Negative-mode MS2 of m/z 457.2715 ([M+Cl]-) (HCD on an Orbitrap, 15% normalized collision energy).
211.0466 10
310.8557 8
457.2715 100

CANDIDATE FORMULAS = C25H42O5 (-2.7 ppm), C23H41F3O3 (+3.1 ppm), C16H36F2N10O (-4.9 ppm); 16 CHNOPSFCl formulas within 5 ppm
FORMULA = C25H42O5
